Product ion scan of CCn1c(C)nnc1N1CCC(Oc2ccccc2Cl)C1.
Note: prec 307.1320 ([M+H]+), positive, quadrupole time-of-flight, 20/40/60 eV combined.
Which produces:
# Ion m/z	norm. int.
82.0410	6
109.0515	3
111.0671	37
139.0985	78
151.0986	6
179.1299	9
307.1329	100
